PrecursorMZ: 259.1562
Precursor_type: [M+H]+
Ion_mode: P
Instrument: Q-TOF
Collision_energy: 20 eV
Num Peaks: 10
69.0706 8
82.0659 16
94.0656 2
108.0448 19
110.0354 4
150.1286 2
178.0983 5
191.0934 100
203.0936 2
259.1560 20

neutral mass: 258.1481
precursor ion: C14H19N4O+
fragments: 191.0934 C9H11N4O+, 178.0983 C9H12N3O+, 110.0354 C4H4N3O+, 108.0448 C6H6NO+, 82.0659 C5H8N+, 69.0706 C5H9+
formula: C14H18N4O
rdbe: 8
groups: amide; pyrazole
smiles: CC(C1CC1)n1cc(NC(=O)c2cccn2C)cn1
